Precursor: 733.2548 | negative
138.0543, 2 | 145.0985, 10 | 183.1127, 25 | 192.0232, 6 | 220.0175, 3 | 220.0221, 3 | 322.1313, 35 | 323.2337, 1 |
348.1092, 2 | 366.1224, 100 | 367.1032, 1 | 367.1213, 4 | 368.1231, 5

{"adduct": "[2M-H]-", "formula": "C17H22ClN3O4", "groups": "carboxylic acid, amide, lactam, tertiary amine, benzene ring, aryl chloride", "smiles": "CN(C)CCN(CC(=O)O)C(=O)C1CC(=O)N(c2ccccc2Cl)C1", "instrument": "Bruker timsTOF Pro 2", "collision_energy": "40 eV", "ccs": "263.9"}
